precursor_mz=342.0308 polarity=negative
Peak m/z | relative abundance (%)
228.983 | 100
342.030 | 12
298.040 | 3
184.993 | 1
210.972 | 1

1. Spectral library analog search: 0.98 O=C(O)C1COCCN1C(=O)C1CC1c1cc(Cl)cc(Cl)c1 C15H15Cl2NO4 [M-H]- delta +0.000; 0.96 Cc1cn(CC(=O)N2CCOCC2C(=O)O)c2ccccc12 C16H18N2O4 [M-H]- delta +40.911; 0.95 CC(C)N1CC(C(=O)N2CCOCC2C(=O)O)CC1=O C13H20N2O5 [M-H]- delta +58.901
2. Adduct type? [M-H]-
3. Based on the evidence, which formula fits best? C15H15Cl2NO4
4. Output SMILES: O=C(O)C1COCCN1C(=O)C1CC1c1ccc(Cl)c(Cl)c1
5. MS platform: Bruker timsTOF Pro 2
6. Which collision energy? 20/40/60 eV combined
7. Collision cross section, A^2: 176.1
